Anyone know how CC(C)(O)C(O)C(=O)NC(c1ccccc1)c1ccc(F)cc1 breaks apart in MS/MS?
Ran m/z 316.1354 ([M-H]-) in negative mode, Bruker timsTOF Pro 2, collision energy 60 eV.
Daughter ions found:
ions:
- [95.030, 4, "C6H4F-"]
- [115.054, 4]
- [163.055, 9, "C13H7-"]
- [165.070, 4, "C13H9-"]
- [183.062, 100, "C13H8F-"]
- [185.078, 23, "C13H10F-"]
CCS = 175.4
